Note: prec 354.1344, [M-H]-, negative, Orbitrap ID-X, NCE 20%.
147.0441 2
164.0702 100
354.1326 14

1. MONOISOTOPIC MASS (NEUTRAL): 355.1420
2. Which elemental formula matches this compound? C20H21NO5
3. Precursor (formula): C20H20NO5-
4. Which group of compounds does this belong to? Organic acids and derivatives / Carboxylic acids and derivatives
5. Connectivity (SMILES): O=C(Cc1ccc2c(c1)OCCCO2)NC(Cc1ccccc1)C(=O)O
